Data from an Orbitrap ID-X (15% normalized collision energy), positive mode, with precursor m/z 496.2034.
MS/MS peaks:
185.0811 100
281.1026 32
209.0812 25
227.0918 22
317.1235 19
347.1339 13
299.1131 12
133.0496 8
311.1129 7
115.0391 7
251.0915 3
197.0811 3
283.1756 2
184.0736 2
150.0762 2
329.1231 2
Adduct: [M+NH4]+
Candidate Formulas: C16H31N8O3PS2 (-0.5 ppm), C20H30O13 (+2.0 ppm), C21H31FO9S (+4.8 ppm); 158 CHNOPSFCl formulas within 5 ppm
Formula: C20H30O13
Smiles: COc1cc(OC2OC(COC3OCC(O)(CO)C3O)C(O)C(O)C2O)cc(OC)c1OC
Name: Kelampayoside A
Reported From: Nauclea orientalis, Betula maximowicziana, Betula ermanii, Acer saccharum, among others
